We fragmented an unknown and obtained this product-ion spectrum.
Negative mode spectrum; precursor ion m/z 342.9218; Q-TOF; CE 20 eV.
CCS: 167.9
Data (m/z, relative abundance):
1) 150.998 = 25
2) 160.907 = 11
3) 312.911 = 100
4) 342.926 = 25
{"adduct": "[M-H]-", "formula": "C11H9BrN2O2S2", "groups": "amide, thiophene, thiazole, aryl bromide", "smiles": "O=C(Nc1nc2c(s1)COCC2)c1sccc1Br"}
